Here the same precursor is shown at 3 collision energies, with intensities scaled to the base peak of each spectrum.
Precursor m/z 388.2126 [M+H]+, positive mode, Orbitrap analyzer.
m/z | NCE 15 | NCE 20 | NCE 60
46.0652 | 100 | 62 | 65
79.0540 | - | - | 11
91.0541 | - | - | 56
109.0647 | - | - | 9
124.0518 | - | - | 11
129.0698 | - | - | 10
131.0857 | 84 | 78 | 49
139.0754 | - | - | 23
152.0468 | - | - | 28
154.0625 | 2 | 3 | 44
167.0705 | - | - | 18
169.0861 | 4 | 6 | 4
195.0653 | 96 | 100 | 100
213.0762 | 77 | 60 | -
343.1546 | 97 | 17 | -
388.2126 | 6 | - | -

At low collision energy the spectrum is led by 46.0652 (C2H8N+); at high energy, 195.0653 (C10H11O4+) takes over.
FORMULA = C22H29NO5
SMILES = CCC(COC(=O)c1cc(OC)c(OC)c(OC)c1)(c1ccccc1)N(C)C
